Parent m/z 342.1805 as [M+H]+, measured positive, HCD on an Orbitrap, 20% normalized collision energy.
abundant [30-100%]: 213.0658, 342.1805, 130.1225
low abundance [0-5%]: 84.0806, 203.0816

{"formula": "C19H23N3O3", "groups": "amide, benzene ring, piperidine, pyrimidine", "smiles": "CCOC1CCCN(C(=O)Cn2cnc(-c3ccccc3)cc2=O)C1"}
